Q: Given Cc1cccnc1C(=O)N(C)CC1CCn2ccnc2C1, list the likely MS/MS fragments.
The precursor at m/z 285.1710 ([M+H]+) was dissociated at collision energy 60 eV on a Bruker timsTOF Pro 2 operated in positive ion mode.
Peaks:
    81.0454 9 [C4H5N2+]
    92.0502 100 [C6H6N+]
    107.0608 8 [C6H7N2+]
    119.0609 23 [C7H7N2+]
    120.0686 10 [C7H8N2+]
    121.0765 22 [C7H9N2+]
    133.0767 12 [C8H9N2+]
    135.0922 15 [C8H11N2+]
